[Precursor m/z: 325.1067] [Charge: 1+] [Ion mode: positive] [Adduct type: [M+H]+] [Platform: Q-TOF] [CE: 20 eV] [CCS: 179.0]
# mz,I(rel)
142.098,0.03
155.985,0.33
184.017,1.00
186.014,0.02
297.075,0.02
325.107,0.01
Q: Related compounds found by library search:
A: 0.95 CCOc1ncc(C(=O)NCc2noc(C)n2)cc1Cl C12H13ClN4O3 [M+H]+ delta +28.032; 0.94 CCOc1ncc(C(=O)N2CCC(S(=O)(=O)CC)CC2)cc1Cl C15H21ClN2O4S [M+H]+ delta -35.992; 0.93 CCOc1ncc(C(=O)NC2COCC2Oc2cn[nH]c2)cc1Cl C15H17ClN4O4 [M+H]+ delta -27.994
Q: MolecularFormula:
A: C14H17ClN4O3
Q: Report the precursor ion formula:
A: C14H18ClN4O3+
Q: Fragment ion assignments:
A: 184.017 C8H7ClNO2+, 155.985 C6H3ClNO2+, 142.098 C6H12N3O+
Q: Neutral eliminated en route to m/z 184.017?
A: C6H11N3O
Q: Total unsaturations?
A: 8
Q: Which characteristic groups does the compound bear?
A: amide; pyridine; aryl chloride
Q: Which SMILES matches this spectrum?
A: CCOc1ncc(C(=O)N(C)Cc2nc(CC)no2)cc1Cl
